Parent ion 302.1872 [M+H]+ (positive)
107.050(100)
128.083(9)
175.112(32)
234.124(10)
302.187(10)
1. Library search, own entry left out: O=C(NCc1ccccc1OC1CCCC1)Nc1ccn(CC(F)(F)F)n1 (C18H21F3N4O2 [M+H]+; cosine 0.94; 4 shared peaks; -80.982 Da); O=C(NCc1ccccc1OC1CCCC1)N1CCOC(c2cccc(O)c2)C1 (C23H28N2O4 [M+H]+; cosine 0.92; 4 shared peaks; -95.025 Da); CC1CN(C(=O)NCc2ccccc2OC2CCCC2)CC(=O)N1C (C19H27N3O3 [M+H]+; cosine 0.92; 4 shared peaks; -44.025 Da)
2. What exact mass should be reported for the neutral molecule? 301.1790
3. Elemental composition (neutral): C17H23N3O2
4. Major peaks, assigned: 234.124 C12H16N3O2+; 175.112 C12H15O+; 128.083 C5H10N3O+; 107.050 C7H7O+
5. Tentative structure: CCCc1nnc(NCc2ccccc2OC2CCCC2)o1
6. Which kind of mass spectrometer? Bruker timsTOF Pro 2
7. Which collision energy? 20 eV
8. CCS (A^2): 174.9
